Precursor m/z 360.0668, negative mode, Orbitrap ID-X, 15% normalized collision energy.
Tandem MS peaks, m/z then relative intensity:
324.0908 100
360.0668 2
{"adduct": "[M+Cl]-", "formula": "C18H16ClN3O", "smiles": "O=C(CC(c1ccccc1)n1cccc1)Nc1ccc(Cl)nc1", "name": "EiM08-39230"}
